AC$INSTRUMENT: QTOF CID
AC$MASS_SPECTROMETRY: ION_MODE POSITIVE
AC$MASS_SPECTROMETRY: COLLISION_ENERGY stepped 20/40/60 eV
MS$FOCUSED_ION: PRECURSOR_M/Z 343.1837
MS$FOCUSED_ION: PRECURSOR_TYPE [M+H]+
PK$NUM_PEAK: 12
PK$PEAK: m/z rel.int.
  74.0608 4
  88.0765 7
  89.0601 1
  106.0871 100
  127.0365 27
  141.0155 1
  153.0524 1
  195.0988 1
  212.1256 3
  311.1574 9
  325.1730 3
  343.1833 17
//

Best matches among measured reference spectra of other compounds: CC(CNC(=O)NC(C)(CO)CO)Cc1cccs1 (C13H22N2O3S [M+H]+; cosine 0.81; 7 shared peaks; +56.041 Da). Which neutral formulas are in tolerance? C12H22N8O4 (+0.1 ppm), C18H28FO3P (+1.2 ppm), C17H24F2N2O3 (+2.7 ppm); 45 CHNOPSFCl formulas within 10 ppm. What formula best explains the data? C17H24F2N2O3. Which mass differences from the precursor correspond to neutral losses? CH4O (methanol) to 311.1574. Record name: 1-{[1-(2,4-difluorophenyl)cyclopentyl]methyl}-3-[(2R)-2-hydroxy-3-methoxypropyl]urea. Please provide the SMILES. COCC(O)CNC(=O)NCC1(c2ccc(F)cc2F)CCCC1.
